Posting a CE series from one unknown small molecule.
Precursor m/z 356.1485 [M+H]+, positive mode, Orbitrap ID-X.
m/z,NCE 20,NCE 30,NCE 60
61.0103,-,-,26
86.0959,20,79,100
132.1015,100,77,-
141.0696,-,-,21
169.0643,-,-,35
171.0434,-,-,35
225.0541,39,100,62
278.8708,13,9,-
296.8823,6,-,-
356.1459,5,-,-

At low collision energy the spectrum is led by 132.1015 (C6H14NO2+); at high energy, 86.0959 (C5H12N+) takes over.
FRAGMENTS	225.0541 C14H9O3+; 169.0643 C12H9O+; 132.1015 C6H14NO2+; 86.0959 C5H12N+
FORMULA	C20H21NO5
SMILES	C(CC(C)C)(NCc1c(O)ccc2c1oc(=O)c1ccccc12)C(=O)O
NAME	N-[(3-HYDROXY-6-OXO-6H-BENZO[C]CHROMEN-4-YL)METHYL]-L-LEUCINE
